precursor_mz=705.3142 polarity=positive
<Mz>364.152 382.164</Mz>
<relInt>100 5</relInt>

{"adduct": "[2M+Na]+", "formula": "C20H23NO4", "fragments": "364.152 C20H23NNaO4+", "instrument": "Bruker timsTOF Pro 2", "collision_energy": "40 eV", "ccs": "287.1"}
